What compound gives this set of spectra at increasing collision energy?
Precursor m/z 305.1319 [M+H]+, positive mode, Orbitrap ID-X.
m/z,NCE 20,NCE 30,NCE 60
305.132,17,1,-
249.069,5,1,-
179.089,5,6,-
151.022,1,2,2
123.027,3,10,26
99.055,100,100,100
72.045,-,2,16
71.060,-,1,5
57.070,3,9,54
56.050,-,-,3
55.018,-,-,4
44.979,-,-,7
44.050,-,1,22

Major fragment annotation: 123.027 C7H7S+, 99.055 C4H7N2O+, 57.070 C4H9+. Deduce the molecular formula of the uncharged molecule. C16H20N2O2S. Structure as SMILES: n1oc(C)cc1NC(=O)CSc1ccc(C(C)(C)C)cc1.
